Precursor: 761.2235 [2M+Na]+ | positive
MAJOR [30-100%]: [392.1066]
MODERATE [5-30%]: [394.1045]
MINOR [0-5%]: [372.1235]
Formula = C18H24ClNO3S
Instrument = Bruker timsTOF Pro 2
Collision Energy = 20 eV
Ccs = 261.2
